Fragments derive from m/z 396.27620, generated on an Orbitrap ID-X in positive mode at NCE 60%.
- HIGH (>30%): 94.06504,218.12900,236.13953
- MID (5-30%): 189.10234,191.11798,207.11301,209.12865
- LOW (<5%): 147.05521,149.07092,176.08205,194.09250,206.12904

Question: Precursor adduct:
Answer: [M+H]+
Question: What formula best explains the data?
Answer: C23H33N5O
Question: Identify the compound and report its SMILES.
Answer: CCCn1nc(C(=O)N2CCCCC2)c2c1CCC(NCCc1ccncc1)C2
